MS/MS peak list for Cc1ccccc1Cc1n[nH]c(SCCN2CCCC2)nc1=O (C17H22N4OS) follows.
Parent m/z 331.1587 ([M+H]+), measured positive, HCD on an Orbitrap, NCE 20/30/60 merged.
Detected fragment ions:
HIGH (30-100%) at m/z 98.096.
MID (5-30%) at m/z 56.049, 105.070, 222.106, 260.086, 331.158.
LOW (0-5%) at m/z 55.054, 69.069, 72.081, 153.034.
